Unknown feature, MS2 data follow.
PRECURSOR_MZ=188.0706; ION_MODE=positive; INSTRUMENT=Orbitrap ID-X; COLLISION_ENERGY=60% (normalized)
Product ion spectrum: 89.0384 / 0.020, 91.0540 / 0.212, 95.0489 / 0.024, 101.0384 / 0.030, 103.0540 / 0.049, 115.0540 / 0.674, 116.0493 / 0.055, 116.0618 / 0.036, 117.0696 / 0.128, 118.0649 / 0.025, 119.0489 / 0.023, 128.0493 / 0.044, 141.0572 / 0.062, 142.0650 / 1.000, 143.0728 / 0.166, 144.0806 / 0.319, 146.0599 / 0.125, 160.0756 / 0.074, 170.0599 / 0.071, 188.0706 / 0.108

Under [M+H]+, neutral M equals 188.0706 - 1.0073 = 187.0633 Da.
A 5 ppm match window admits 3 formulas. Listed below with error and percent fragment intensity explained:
C11H9NO2 0.0 ppm, 100%
C6H10ClN5 +4.5 ppm, 0%
C6H12F3NS -5.0 ppm, 0%
Checked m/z 142.0650 again - fits C10H8N+ under C11H9NO2, nothing fits under C6H10ClN5.
The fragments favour C11H9NO2 (0.0 ppm; RDBE 8).
Taking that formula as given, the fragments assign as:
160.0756 C10H10NO+, loss of carbon monoxide (CO)
146.0599 C9H8NO+, loss of C2H2O
144.0806 C10H10N+, loss of carbon dioxide (CO2)
143.0728 C10H9N+, loss of CHO2
142.0650 C10H8N+, loss of formic acid (or H2O + CO) (CH2O2)
Fragment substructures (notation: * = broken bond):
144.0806 *c1cccc2cc(C)ncc12
143.0728 *c1cccc2cc(C)ncc12
142.0650 *c1cccc2cc(C)ncc12
Output: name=3-Methylisoquinoline-8-carboxylic acid; formula=C11H9NO2; smiles=c1(C(=O)O)cccc2cc(C)ncc12
